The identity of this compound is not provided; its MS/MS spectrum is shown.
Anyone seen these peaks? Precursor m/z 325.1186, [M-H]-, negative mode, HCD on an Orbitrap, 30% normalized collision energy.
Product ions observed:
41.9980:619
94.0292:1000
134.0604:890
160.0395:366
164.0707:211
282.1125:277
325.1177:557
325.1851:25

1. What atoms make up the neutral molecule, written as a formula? C18H18N2O4
2. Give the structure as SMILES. COc1cc(=O)n2c(c1C(=O)Nc1ccc(C(C)=O)cc1)CCC2
3. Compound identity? N-(4-acetylphenyl)-7-methoxy-5-oxo-1,2,3,5-tetrahydroindolizine-8-carboxamide
